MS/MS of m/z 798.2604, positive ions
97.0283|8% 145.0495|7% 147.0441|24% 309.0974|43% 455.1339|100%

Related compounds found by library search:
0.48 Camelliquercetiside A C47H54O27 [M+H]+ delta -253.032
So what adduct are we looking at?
[M+NH4]+
Molecular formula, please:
C39H40O17
Which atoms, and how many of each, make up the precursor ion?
C39H44NO17+
Fragment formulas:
455.1339 C24H23O9+; 309.0974 C15H17O7+; 147.0441 C9H7O2+; 145.0495 C6H9O4+; 97.0283 C5H5O2+
Chemotaxonomic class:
Hydroxycinnamic acids and derivatives
Detected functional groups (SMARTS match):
ester, phenol, alcohol, glycoside, benzene ring
Proposed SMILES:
O=C(C=Cc1ccc(O)cc1)OCC1OC(OC2(CO)OC(CO)C(OC(=O)C=Cc3ccc(O)cc3)C2O)C(OC(=O)C=Cc2ccc(O)cc2)C(O)C1O
Proper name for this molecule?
Myricadenin A
Which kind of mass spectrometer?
Orbitrap ID-X
Which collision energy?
NCE 15%
